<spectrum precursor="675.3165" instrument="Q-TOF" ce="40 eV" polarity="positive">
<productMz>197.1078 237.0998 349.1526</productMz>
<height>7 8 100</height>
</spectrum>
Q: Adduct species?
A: [2M+Na]+
Q: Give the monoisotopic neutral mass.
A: 326.1630
Q: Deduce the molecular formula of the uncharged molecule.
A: C19H22N2O3
Q: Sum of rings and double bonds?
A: 10
Q: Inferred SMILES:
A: O=C(OCc1nn(-c2ccccc2)c2c1CCC2)C1(O)CCCC1
Q: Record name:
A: {1-phenyl-1H,4H,5H,6H-cyclopenta[c]pyrazol-3-yl}methyl 1-hydroxycyclopentane-1-carboxylate
